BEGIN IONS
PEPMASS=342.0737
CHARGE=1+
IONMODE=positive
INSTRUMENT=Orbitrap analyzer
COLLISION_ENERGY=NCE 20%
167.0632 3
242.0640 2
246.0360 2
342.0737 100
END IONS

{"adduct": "[M+H]+", "neutral_mass": "341.0668", "candidate_formulas": "C14H16FN3O2S2 (-1.1 ppm), C14H8FN7O3 (-2.5 ppm), C16H17ClFNO2S (+3.4 ppm); 48 CHNOPSFCl formulas within 5 ppm", "formula": "C14H16FN3O2S2", "groups": "sulfonamide; benzene ring; piperidine; aryl fluoride", "smiles": "Cc1nnc(C2CCCN(S(=O)(=O)c3ccc(F)cc3)C2)s1"}
